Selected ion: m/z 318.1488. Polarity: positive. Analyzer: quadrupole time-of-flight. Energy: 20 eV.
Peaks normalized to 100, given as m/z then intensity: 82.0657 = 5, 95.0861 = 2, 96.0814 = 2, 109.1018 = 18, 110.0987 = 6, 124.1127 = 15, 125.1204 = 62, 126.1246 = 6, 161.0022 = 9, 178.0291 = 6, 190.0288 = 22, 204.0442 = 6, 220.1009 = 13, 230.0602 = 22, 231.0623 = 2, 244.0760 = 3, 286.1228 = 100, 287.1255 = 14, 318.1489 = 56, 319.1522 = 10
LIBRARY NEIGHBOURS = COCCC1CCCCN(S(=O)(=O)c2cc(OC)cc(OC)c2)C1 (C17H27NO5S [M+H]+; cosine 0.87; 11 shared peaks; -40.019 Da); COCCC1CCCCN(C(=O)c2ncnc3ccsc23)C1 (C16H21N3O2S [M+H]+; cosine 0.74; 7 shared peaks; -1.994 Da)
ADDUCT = [M+H]+
CANDIDATE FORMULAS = C13H20F5NO2 (+0.3 ppm), C13H23N3O4S (+1.9 ppm), C14H24FN3S2 (+6.2 ppm); 42 CHNOPSFCl formulas within 10 ppm
FORMULA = C13H23N3O4S
FRAGMENTS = 286.1228 C12H20N3O3S+; 230.0602 C8H12N3O3S+; 125.1204 C8H15N+; 124.1127 C8H14N+; 109.1018 C8H13+
SMILES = COCCC1CCCCN(S(=O)(=O)c2c(N)noc2C)C1
